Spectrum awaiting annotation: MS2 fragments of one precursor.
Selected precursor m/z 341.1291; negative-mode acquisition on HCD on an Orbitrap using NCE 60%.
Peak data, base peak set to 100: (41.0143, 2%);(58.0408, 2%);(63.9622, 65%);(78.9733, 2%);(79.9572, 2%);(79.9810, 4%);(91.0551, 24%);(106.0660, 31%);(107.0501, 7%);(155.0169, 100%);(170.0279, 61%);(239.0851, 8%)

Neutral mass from [M-H]-: 341.1291 + 1.0073 = 342.1364 Da.
35 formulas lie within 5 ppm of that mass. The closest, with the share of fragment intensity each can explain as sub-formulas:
C14H22N4O4S +0.6 ppm, 100%
C11H23FN4O5S -2.8 ppm, 97%
C9H23ClN8O2S +3.1 ppm, 99%
m/z 79.9572 fits C14H22N4O4S (as O3S-) and rules out C9H23ClN8O2S.
C14H22N4O4S was retained as the molecular formula: +0.6 ppm, RDBE 6, best fragment agreement.
Breaking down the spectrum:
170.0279 C7H8NO2S-, loss of C7H13N3O2
155.0169 C7H7O2S-, loss of C7H14N4O2
91.0551 C7H7-, loss of C7H14N4O4S
79.9810 H2NO2S-, loss of C14H19N3O2
63.9622 O2S-, loss of C14H21N4O2
Fragment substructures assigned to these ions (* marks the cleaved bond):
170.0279 *NS(=O)(=O)c1ccc(C)cc1
155.0169 *S(=O)(=O)c1ccc(C)cc1
91.0551 *c1ccc(C)cc1
79.9810 *NS(*)(=O)=O
Answer: Tame; C14H22N4O4S; COC(=O)C(CCCN=C(N)N)NS(=O)(=O)c1ccc(C)cc1
What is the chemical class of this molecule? Organic acids and derivatives > Carboxylic acids and derivatives > Amino acids, peptides, and analogues
